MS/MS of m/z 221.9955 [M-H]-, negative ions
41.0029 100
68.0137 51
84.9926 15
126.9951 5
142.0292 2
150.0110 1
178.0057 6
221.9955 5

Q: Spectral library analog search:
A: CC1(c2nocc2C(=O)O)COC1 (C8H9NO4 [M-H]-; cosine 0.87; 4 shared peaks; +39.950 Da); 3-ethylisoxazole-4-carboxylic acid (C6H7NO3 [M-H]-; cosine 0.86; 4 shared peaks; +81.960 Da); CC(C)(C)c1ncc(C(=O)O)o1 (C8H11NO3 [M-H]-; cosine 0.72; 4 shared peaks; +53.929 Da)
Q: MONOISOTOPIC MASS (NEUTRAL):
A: 223.0036
Q: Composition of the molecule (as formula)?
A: C10H6ClNO3
Q: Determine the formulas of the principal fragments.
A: 178.0057 C9H5ClNO-; 68.0137 C3H2NO-
Q: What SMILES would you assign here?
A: O=C(O)c1conc1-c1ccc(Cl)cc1
Q: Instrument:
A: Orbitrap ID-X
Q: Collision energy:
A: 15% (normalized)
